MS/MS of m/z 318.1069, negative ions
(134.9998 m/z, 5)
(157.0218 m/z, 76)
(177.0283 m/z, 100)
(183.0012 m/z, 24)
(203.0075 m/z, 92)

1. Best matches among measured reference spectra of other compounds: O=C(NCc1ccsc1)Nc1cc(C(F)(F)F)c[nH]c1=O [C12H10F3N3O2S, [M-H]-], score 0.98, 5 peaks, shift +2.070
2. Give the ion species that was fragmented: [M-H]-
3. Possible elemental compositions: C13H16F3N3O3 (-0.6 ppm), C9H15F2N9S (+0.8 ppm), C12H22N3O3PS (+7.0 ppm); 49 CHNOPSFCl formulas within 10 ppm
4. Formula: C13H16F3N3O3
5. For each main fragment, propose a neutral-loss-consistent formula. 203.0075 C7H2F3N2O2-, 177.0283 C6H4F3N2O-, 157.0218 C6H3F2N2O-
6. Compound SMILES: O=C(NCC1CCCOC1)Nc1cc(C(F)(F)F)c[nH]c1=O
7. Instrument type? Bruker timsTOF Pro 2
8. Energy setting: 40 eV
9. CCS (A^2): 170.1
